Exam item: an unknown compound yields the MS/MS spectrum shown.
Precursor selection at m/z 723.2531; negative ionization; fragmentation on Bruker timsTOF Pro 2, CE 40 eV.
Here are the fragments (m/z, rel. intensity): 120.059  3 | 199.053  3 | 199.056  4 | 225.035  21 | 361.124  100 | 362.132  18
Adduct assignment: [2M-H]-
What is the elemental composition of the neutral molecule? C18H22N2O4S
Key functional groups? amide; methoxy; sulfonamide; benzene ring
Give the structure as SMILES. Cc1cc(S(N)(=O)=O)cc(NC(=O)Cc2cc(C)ccc2OC)c1C
